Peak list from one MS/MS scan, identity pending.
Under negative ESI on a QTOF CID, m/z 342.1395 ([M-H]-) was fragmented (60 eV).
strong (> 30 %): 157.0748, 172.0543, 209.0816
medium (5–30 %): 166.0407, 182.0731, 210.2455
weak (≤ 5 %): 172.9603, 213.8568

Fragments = 172.0543 C6H10N3OS-
Formula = C17H21N5OS
Smiles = COC(C)(C)c1nsc(NCc2ccc(-n3cccn3)cc2C)n1
Name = 3-(2-methoxypropan-2-yl)-N-{[2-methyl-4-(1H-pyrazol-1-yl)phenyl]methyl}-1,2,4-thiadiazol-5-amine
